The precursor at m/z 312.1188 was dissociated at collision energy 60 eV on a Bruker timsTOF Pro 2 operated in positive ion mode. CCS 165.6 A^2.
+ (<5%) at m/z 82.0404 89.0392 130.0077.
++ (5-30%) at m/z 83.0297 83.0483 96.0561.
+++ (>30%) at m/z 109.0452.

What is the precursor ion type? [M+H]+
What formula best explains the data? C14H18FN3O2S
Proposed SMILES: CC(C)Cn1nccc1NS(=O)(=O)Cc1cccc(F)c1
Proper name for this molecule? 1-(3-fluorophenyl)-N-[1-(2-methylpropyl)-1H-pyrazol-5-yl]methanesulfonamide
